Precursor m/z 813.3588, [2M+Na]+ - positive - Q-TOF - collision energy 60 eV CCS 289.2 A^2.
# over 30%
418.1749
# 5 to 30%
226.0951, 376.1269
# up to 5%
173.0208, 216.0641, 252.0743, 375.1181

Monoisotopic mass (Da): 395.1845
Elemental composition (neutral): C22H25N3O4
What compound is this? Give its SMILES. COc1ccc(C(=O)NC(C)Cn2ncc3ccccc3c2=O)c(OC(C)C)c1
